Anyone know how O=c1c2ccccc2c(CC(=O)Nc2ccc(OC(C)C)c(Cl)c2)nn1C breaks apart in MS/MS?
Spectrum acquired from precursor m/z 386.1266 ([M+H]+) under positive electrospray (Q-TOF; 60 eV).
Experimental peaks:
m/z|intensidad %|asignación
91.0555|13|
103.0555|13|C8H7+
116.0504|25|
117.0579|13|
118.0658|12|C8H8N+
128.0504|15|C9H6N+
144.0452|19|C9H6NO+
145.0531|45|
145.0763|18|C9H9N2+
146.0607|100|C9H8NO+
155.0615|46|
173.0717|34|C10H9N2O+
CCS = 196.0
